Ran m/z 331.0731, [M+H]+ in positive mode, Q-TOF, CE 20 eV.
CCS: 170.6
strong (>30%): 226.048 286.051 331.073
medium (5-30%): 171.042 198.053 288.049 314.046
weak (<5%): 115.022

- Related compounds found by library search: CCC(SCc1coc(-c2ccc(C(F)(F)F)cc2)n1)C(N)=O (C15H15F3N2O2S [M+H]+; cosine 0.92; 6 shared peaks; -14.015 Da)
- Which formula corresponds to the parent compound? C14H13F3N2O2S
- Precursor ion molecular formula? C14H14F3N2O2S+
- Assign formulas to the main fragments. 286.051 C13H11F3NOS+, 226.048 C11H7F3NO+, 198.053 C10H7F3N+
- From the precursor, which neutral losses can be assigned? CH3NO (formamide (or NH3 + CO)) to 286.051
- Putative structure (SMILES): CC(SCc1coc(-c2ccc(C(F)(F)F)cc2)n1)C(N)=O
